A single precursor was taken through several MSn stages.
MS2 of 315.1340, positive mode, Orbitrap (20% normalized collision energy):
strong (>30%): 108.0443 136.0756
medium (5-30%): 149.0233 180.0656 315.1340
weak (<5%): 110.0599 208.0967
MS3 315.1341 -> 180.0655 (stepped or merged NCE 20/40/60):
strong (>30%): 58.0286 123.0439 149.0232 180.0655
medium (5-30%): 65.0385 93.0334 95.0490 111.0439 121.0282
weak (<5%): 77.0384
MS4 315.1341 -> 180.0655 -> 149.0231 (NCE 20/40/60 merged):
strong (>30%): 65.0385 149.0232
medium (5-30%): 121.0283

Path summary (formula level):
C17H19N2O4+ -(C8H9NO)-> C9H10NO3+ -(CH5N)-> C8H5O3+
Determine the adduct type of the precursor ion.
[M+H]+
Composition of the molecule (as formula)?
C17H18N2O4
Propose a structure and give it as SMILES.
CCOc1ncccc1CN(C)C(=O)c1ccc2c(c1)OCO2
Which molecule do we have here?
N-[(2-ETHOXYPYRIDIN-3-YL)METHYL]-N-METHYL-2H-1,3-BENZODIOXOLE-5-CARBOXAMIDE
